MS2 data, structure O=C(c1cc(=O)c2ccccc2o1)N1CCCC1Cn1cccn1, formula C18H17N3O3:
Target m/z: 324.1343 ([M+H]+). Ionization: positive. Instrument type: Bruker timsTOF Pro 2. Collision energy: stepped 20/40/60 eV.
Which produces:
strong (>30%): 256.0978 [C15H14NO3+]
medium (5-30%): 89.0397 101.0396 [C8H5+] 145.0294 [C9H5O2+] 173.0241 [C10H5O3+] 324.1351 [C18H18N3O3+]
weak (<5%): 117.0343 [C8H5O+] 228.1022 [C14H14NO2+]
